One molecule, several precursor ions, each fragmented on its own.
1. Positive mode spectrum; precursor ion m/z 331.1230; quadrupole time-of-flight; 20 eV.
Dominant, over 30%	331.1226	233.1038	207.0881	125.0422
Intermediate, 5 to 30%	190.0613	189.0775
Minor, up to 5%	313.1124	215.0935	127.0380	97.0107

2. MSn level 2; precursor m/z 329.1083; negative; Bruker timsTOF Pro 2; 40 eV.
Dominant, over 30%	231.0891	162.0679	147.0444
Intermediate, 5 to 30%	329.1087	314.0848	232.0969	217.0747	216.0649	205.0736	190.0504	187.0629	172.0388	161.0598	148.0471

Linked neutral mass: 330.1157 from 331.1230 as [M+H]+; 330.1156 from 329.1083 as [M-H]-
FORMULA: C16H18N4O2S
FRAGMENTS: from the [M+H]+ precursor, 233.1038 C11H13N4O2+; 207.0881 C9H11N4O2+; 190.0613 C9H8N3O2+; 189.0775 C9H9N4O+; 125.0422 C7H9S+
SMILES: Cc1cc(C(=O)NC(C)Cc2cccs2)c2c(=O)[nH]n(C)c2n1
